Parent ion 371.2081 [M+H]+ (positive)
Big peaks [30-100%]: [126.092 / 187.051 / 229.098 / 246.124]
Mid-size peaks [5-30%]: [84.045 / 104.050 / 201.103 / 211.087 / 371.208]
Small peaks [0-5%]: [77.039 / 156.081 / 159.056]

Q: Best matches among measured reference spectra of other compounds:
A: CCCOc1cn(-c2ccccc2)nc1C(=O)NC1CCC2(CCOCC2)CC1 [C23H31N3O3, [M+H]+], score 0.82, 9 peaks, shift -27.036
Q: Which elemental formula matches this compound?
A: C20H26N4O3
Q: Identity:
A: N-[5-oxo-1-(propan-2-yl)pyrrolidin-3-yl]-1-phenyl-4-propoxy-1H-pyrazole-3-carboxamide
Q: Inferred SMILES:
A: CCCOc1cn(-c2ccccc2)nc1C(=O)NC1CC(=O)N(C(C)C)C1
Q: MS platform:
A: Bruker timsTOF Pro 2
Q: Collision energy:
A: 20/40/60 eV combined
Q: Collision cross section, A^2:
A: 196.5
